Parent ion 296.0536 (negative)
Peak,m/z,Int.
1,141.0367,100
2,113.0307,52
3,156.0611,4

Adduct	[M-H]-
Formula	C12H15N3O2S2
Name	methyl 3-{[(5-propyl-4H-1,2,4-triazol-3-yl)sulfanyl]methyl}thiophene-2-carboxylate
Smiles	CCCc1nnc(SCc2ccsc2C(=O)OC)[nH]1
Instrument	Bruker timsTOF Pro 2
Collision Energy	40 eV
Ccs	171.2
